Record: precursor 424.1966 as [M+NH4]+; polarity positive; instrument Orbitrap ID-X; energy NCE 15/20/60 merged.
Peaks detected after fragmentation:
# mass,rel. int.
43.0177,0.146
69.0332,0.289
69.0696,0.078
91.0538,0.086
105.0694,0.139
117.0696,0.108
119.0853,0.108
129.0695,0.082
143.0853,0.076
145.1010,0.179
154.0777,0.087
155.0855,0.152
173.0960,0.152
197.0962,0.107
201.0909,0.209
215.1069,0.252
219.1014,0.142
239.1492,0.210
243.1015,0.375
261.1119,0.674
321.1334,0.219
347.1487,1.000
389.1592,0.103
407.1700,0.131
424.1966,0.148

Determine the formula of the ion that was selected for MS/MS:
C21H30NO8+
Interpret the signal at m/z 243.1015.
C15H15O3+
Top-ranked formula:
C21H26O8
Write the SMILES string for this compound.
C=C(C)C(=O)OC1C2C(=C)C(=O)OC2CC(C)C=CC(=O)C(C)(O)C1OC(C)=O
